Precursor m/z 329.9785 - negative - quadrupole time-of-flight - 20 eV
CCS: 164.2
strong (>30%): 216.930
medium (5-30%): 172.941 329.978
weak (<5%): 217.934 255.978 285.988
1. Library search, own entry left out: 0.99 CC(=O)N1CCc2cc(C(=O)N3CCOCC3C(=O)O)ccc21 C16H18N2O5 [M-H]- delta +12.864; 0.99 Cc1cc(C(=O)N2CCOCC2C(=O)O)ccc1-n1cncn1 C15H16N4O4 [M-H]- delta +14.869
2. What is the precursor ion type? [M-H]-
3. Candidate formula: C12H11BrFNO4
4. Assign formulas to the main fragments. 172.941 C6H3BrF-
5. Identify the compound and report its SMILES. O=C(O)C1COCCN1C(=O)c1ccc(Br)c(F)c1
